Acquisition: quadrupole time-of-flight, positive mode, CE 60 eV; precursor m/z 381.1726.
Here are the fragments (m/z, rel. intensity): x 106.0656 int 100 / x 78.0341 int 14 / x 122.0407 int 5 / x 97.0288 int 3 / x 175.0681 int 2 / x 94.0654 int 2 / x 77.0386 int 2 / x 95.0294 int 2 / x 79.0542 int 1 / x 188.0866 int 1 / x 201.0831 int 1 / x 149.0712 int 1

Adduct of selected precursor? [M+H]+
What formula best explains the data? C21H21FN4O2
Translate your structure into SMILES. CC(NC(=O)C1CCOC1c1cnn(-c2ccccc2F)c1)c1ccccn1
